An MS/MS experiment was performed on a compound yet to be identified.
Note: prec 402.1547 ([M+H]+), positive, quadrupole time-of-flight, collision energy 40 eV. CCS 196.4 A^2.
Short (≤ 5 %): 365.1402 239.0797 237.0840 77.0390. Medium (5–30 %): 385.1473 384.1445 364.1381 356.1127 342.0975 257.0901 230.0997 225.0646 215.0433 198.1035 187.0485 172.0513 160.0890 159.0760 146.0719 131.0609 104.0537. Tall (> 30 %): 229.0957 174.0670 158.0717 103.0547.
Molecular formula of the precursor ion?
C20H19F3N5O+
Formula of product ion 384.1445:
C20H17F3N5+
Molecular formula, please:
C20H18F3N5O
SMILES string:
O=C(Nc1cc(C(F)(F)F)ccc1N1CCCC1)c1ncn(-c2ccccc2)n1
